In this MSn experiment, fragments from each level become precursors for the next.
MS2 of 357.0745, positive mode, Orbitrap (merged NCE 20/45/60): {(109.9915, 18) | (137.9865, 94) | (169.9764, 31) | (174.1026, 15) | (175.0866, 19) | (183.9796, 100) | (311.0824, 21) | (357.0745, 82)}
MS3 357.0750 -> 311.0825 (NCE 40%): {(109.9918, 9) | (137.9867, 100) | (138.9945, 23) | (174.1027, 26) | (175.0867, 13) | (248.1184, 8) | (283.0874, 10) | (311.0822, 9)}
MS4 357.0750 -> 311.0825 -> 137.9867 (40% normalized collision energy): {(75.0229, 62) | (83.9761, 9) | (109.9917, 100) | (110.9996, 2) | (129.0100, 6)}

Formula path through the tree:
C17H14ClN4O3+ -(NO2)-> C17H14ClN3O+ -(C10H11N3)-> C7H3ClO+
Ionization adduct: [M+H]+. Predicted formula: C17H13ClN4O3. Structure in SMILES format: Cc1cc(NC(=O)c2cc([N+](=O)[O-])ccc2Cl)n(-c2ccccc2)n1.
